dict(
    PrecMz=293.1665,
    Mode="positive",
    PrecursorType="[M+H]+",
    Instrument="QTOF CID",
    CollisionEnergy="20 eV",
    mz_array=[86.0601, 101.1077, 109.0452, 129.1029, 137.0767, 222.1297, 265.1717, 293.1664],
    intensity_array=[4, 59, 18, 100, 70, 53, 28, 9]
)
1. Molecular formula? C16H21FN2O2
2. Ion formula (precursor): C16H22FN2O2+
3. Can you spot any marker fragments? 109.0452 = fluorobenzyl
4. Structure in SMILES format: CCC(C(=O)N1CCCNC(=O)C1C)c1ccc(F)cc1
